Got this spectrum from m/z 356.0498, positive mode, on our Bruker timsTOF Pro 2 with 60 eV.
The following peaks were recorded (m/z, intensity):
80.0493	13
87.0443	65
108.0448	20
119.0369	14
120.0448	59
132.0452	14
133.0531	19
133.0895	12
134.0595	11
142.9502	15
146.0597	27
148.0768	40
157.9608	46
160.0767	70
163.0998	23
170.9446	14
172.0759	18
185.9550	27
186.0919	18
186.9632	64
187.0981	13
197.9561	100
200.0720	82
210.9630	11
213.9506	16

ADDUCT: [M+H]+
PRECURSOR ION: C15H19BrNO4+
FRAGMENTS: 200.0720 C12H10NO2+, 197.9561 C7H5BrNO+, 186.9632 C6H6BrNO+, 160.0767 C10H10NO+, 157.9608 C5H5BrN+, 148.0768 C9H10NO+, 120.0448 C7H6NO+, 87.0443 C4H7O2+
FORMULA: C15H18BrNO4
SMILES: CC1(C)CN(C(=O)C2COCCO2)c2ccc(Br)cc2O1
